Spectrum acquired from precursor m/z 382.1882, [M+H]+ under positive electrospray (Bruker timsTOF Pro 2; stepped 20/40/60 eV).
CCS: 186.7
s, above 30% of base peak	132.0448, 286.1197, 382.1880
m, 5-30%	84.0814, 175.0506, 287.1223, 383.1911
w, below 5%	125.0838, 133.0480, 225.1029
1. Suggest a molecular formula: C20H23N5O3
2. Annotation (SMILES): CCc1nccn1CC1CCCN1C(=O)Cn1c(=O)[nH]c(=O)c2ccccc21
